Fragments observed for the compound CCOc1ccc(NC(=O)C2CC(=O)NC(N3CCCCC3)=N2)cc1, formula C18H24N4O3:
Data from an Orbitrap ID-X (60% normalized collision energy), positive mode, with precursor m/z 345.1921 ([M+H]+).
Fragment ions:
(44.049,6%) = C2H6N+, (69.070,5%) = C5H9+, (70.028,8%) = C3H4NO+, (84.080,5%) = C5H10N+, (86.096,5%) = C5H12N+, (111.091,61%) = C6H11N2+, (128.118,6%) = C6H14N3+, (162.055,4%) = C9H8NO2+, (166.097,100%) = C8H12N3O+, (180.113,6%) = C9H14N3O+, (190.097,3%) = C10H12N3O+, (208.108,5%) = C10H14N3O2+, (217.098,3%) = C12H13N2O2+
